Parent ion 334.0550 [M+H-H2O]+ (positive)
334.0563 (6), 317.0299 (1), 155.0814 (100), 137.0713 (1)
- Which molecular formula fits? C15H18BrN3O2
- Compound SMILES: CCCc1cc(C(=O)NCC(O)c2cccc(Br)c2)n[nH]1
- Instrument: Orbitrap ID-X
- Which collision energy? NCE 20
